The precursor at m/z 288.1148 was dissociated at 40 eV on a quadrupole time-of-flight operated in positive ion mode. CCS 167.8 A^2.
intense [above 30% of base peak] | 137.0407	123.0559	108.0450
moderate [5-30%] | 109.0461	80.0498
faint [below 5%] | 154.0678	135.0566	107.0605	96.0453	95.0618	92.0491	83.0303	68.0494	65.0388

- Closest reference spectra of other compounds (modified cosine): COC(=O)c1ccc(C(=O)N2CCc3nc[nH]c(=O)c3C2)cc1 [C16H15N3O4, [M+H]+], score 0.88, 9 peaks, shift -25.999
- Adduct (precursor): [M+H]+
- Give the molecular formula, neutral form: C15H14FN3O2
- Which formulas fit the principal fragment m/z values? 137.0407 C8H6FO+, 109.0461 C7H6F+, 107.0605 C6H7N2+
- Top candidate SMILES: c1c(C)ccc(F)c1C(=O)N1CCc2nc[nH]c(=O)c2C1
